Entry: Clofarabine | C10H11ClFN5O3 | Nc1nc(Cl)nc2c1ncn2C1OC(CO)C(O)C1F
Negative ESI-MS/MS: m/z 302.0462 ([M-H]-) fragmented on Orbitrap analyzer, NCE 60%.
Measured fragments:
strong (>30%): 132.0308 66.0092
medium (5-30%): 131.0231 [C5HN5-] 90.0091 168.0071
